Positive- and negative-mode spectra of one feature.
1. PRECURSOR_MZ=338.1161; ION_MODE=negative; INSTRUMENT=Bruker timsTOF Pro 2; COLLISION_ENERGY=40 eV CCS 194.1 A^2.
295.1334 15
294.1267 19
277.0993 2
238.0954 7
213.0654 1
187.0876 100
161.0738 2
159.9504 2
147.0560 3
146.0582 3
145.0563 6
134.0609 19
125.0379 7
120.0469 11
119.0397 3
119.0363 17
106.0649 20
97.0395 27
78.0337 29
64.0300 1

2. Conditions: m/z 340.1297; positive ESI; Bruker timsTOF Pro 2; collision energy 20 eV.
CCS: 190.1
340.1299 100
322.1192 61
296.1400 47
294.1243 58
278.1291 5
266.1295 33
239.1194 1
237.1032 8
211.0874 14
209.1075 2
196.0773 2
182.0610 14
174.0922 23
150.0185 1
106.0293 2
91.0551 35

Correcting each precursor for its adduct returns 339.1234 from 338.1161 as [M-H]-, 339.1224 from 340.1297 as [M+H]+.
{"formula": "C18H17N3O4", "fragments": "from the [M-H]- precursor, 294.1267 C17H16N3O2-; 134.0609 C8H8NO-; 119.0397 C7H5NO-", "smiles": "O=C(NC1CCN(Cc2ccccc2)C1=O)c1ccc(C(=O)O)nc1", "name": "5-[(1-benzyl-2-oxopyrrolidin-3-yl)carbamoyl]pyridine-2-carboxylic acid"}
